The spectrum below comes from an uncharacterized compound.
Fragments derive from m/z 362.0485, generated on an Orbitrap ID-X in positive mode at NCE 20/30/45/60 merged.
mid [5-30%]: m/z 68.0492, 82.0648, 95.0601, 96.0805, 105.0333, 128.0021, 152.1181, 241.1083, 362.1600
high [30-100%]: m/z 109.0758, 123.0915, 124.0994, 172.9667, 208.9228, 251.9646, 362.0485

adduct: [M+H]+
formula: C14H17Cl2N3O2S
smiles: CCn1ncc(CN(C)S(=O)(=O)c2cc(Cl)ccc2Cl)c1C
